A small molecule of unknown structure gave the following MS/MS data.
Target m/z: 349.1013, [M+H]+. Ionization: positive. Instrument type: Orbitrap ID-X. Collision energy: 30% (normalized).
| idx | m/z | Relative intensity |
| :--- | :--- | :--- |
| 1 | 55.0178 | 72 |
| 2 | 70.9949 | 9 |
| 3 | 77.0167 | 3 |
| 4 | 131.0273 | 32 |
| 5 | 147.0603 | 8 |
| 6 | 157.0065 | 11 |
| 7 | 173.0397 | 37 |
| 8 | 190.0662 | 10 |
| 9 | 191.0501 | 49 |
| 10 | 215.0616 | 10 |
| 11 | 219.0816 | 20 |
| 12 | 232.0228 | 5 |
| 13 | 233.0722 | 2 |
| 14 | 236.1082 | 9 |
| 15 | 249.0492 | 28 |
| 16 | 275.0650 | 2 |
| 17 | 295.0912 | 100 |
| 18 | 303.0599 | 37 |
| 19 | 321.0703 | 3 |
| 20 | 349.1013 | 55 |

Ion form [M+H]+; neutral M computed as 349.1013 - 1.0073 = 348.0940.
Q: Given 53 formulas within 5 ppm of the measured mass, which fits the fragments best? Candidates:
C17H17FN2O3S -1.1 ppm, 100%
C8H19F2N6O3PS -1.4 ppm, 100%
C9H19ClF2N6O2S -1.9 ppm, 98%
C11H18FN6O2PS +1.9 ppm, 99%
C10H23ClFN4O2PS -3.3 ppm, 94%
Fragment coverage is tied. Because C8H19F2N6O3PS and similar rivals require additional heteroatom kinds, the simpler C17H17FN2O3S is chosen (-1.1 ppm; RDBE 10).
Taking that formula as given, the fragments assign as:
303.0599 C15H12FN2O2S+, loss of ethanol (C2H6O)
295.0912 C14H16FN2O2S+, loss of C3H2O
249.0492 C12H10FN2OS+, loss of C5H8O2
191.0501 C11H8FO2+, loss of C6H10N2OS
173.0397 C11H6FO+, loss of C6H12N2O2S
131.0273 C4H7N2OS+, loss of C13H11FO2
55.0178 C3H3O+, loss of C14H15FN2O2S
Matched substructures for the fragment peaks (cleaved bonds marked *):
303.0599 *C(=O)C1=C(C)N=C2SCCC(=O)N2C1c1cccc(F)c1
295.0912 *SC1=NC(C)=C(C(=O)OCC)C(c2cccc(F)c2)N1*
131.0273 *N=C1SCCC(=O)N1*
55.0178 *CCC(*)=O
The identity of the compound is CCOC(=O)C1=C(C)N=C2SCCC(=O)N2C1c1cccc(F)c1, formula C17H17FN2O3S.
